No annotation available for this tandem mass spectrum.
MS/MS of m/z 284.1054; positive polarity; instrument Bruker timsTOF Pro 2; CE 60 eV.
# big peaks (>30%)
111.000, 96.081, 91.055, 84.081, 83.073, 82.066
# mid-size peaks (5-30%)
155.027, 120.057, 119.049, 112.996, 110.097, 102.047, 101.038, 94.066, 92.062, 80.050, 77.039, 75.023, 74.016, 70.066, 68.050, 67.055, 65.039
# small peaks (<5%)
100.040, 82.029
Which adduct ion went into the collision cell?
[M+H]+
What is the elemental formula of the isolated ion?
C14H19ClNO3+
How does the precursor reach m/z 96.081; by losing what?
C8H9ClO3
Substructure-indicative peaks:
84.081 = tetrahydropyridinium (piperidine type)
Assigned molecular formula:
C14H18ClNO3
RDBE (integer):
6
Q: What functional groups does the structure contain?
carboxylic acid; tertiary amine; benzene ring; piperidine; aryl chloride
Inferred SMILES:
O=C(O)C1CCCN(CCOc2cccc(Cl)c2)C1
